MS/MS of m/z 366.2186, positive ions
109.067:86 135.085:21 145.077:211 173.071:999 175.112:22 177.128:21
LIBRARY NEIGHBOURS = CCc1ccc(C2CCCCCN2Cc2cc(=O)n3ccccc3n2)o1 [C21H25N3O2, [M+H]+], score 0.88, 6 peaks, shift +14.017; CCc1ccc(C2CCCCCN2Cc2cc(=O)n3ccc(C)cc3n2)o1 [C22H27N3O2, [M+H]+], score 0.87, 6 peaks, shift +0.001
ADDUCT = [M+H]+
CANDIDATE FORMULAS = C15H27N9S (+0.9 ppm), C22H27N3O2 (+2.7 ppm), C17H33FNO4P (-4.9 ppm), C15H24FN9O (+7.0 ppm), C20H26F3N3 (+9.4 ppm); 33 CHNOPSFCl formulas within 10 ppm
FORMULA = C22H27N3O2
GROUPS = tertiary amine, pyridine, furan, pyrimidine
SMILES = Cc1cccn2c(=O)cc(CN3CCCCCC3c3ccc(CC)o3)nc12
INSTRUMENT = Bruker timsTOF Pro 2
COLLISION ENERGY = 40 eV
CCS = 185.5
